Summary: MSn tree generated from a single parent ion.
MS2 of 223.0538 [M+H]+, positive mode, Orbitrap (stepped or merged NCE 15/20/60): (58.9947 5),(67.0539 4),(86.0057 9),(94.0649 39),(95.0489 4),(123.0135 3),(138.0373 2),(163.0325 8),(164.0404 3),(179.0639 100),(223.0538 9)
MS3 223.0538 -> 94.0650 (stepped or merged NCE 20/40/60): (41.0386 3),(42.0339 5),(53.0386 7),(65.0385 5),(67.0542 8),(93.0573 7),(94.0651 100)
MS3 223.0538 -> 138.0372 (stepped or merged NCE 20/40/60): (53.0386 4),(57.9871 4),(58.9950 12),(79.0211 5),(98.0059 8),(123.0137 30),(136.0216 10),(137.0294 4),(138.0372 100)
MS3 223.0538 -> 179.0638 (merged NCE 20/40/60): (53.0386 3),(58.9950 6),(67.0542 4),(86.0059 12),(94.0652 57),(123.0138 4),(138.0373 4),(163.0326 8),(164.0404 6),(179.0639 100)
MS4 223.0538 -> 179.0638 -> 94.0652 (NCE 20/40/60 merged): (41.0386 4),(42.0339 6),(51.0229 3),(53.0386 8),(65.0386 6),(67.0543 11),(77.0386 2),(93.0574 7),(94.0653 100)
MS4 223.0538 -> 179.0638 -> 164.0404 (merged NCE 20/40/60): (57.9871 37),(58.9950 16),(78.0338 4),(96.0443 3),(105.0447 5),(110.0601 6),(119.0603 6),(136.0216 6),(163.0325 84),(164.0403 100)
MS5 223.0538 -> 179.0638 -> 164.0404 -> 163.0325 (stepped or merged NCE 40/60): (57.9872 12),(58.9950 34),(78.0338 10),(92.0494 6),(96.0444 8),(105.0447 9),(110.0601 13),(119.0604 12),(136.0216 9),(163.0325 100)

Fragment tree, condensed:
C10H11N2O2S+ -(C4H3NO2S)-> C6H8N+
C10H11N2O2S+ -(CO2)-> C9H11N2S+ -(C3H3NS)-> C6H8N+
C10H11N2O2S+ -(CO2)-> C9H11N2S+ -(CH3)-> C8H8N2S+ -(H)-> C8H7N2S+
1. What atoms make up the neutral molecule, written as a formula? C10H10N2O2S
2. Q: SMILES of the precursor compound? c1(C)c(C(=O)O)cc(C)n1-c1nccs1
